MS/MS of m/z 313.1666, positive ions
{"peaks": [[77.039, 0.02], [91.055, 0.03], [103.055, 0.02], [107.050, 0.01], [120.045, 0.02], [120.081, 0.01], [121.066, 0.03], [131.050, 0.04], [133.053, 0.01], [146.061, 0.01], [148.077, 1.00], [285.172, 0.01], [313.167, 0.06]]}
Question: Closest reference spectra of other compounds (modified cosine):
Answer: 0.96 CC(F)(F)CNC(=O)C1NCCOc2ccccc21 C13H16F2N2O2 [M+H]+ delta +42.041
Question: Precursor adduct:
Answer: [M+H]+
Question: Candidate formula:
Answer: C17H20N4O2
Question: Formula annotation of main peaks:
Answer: 148.077 C9H10NO+, 131.050 C9H7O+
Question: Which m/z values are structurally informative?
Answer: 91.055 = benzyl/tropylium
Question: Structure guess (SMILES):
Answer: O=C(Nc1cnn(CC2CC2)c1)C1NCCOc2ccccc21
Question: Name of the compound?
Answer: N-[1-(cyclopropylmethyl)-1H-pyrazol-4-yl]-2,3,4,5-tetrahydro-1,4-benzoxazepine-5-carboxamide
Question: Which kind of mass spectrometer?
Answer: Bruker timsTOF Pro 2
Question: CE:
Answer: stepped 20/40/60 eV
Question: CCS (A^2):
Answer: 183.0
